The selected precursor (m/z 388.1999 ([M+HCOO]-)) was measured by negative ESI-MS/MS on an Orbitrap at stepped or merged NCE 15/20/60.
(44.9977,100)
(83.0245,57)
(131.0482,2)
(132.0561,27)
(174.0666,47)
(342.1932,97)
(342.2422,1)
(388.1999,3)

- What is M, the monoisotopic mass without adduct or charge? 343.2008
- Formulas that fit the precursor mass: C15H26FN5O3 (-0.8 ppm), C18H25N5O2 (+2.5 ppm), C18H33NOS2 (+3.9 ppm), C12H27F2N5O4 (-4.1 ppm), C10H29N7O4S (+4.4 ppm); 14 CHNOPSFCl formulas within 5 ppm
- Suggest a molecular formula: C18H25N5O2
- Main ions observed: 342.1932 C18H24N5O2-, 174.0666 C9H8N3O-, 83.0245 C3H3N2O-
- Neutral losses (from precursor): CH2O2 (formic acid from the adduct) to 342.1932
- Compute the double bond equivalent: 9
- Which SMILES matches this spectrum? n1c(-c2cccc(NC(=O)NCCC3CCN(C)CC3)c2)noc1C
